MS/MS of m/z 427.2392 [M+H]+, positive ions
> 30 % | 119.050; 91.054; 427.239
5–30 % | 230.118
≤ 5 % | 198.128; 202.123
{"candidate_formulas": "C28H30N2O2 (+2.8 ppm), C18H28F2N8O2 (+3.7 ppm), C33H30 (-6.6 ppm), C14H31FN8O6 (-7.4 ppm), C24H39ClO2S (-9.4 ppm); 89 CHNOPSFCl formulas within 10 ppm", "formula": "C28H30N2O2", "fragments": "230.118 C14H16NO2+; 198.128 C14H16N+; 119.050 C8H7O+; 91.054 C7H7+", "smiles": "Cc1ccc(N(Cc2ccccc2)C(=O)C2CCN(C(=O)c3ccccc3C)CC2)cc1", "instrument": "Bruker timsTOF Pro 2", "collision_energy": "stepped 20/40/60 eV", "ccs": "210.8"}
